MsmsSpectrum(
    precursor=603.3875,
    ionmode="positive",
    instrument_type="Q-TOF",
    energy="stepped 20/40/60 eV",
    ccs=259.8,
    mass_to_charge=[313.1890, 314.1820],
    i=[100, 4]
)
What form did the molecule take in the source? [2M+Na]+. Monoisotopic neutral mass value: 290.1994. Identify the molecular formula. C17H26N2O2. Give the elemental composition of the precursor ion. C34H52N4NaO4+. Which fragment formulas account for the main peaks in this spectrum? 313.1890 C17H26N2NaO2+.
